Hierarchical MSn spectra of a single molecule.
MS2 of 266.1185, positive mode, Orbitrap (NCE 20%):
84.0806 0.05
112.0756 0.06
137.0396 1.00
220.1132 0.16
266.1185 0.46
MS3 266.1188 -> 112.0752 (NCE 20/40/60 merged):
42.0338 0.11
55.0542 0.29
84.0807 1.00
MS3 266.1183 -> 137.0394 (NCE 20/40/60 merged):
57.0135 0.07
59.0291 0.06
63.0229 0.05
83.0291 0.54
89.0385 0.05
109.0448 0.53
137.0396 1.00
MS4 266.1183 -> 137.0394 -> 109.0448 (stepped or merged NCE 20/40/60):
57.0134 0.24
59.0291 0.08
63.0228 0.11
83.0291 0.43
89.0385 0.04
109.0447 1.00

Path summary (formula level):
C14H17FNO3+ -(C8H7FO2)-> C6H10NO+
C14H17FNO3+ -(C6H11NO2)-> C8H6FO+ -(CO)-> C7H6F+
Adduct	[M+H]+
Formula	C14H16FNO3
Smiles	Cc1ccc(C(=O)N2CCC(C)(C(=O)O)C2)c(F)c1
